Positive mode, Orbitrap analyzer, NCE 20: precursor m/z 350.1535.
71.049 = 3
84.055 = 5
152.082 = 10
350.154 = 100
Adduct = [M+H]+
Neutral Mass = 349.1460
Formula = C17H23N3O3S
Fragments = 152.082 C7H10N3O+; 84.055 C3H6N3+
Rdbe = 8
Smiles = C1CC(n2cc(NS(=O)(=O)c3ccc(C(C)(C)C)cc3)cn2)CO1
